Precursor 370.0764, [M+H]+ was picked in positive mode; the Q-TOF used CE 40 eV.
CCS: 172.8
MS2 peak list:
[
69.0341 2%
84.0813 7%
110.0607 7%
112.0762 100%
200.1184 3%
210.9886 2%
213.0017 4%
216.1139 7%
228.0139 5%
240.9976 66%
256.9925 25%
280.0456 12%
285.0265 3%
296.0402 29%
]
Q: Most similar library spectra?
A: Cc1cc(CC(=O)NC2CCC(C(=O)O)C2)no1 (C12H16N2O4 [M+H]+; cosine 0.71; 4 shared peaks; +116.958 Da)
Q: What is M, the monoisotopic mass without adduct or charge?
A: 369.0688
Q: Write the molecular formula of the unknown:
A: C15H20BrN3O3
Q: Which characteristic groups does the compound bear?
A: ester, lactam, pyridine, aryl bromide
Q: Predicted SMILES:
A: CCOC(=O)c1nc(N(C)CCN2CCCC2=O)ccc1Br
